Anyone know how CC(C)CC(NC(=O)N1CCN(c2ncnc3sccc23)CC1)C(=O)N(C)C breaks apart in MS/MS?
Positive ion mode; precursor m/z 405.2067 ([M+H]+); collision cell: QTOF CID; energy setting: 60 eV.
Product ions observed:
135.0019 28.0 C6H3N2S+, 151.0334 45.3, 178.0442 85.1 C8H8N3S+, 194.0394 16.7, 204.0599 100.0 C10H10N3S+, 205.0560 52.5 C9H9N4S+, 221.0867 17.1 C10H13N4S+, 247.0659 65.6 C11H11N4OS+
CCS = 192.1
